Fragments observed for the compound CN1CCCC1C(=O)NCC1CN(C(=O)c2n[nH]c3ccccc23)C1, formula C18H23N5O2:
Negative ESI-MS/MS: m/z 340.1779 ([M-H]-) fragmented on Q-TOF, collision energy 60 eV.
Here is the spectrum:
above 30% of base peak | 117.0459 [C7H5N2-]
5-30% | 116.0271 172.0515 [C9H6N3O-]
CCS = 179.3
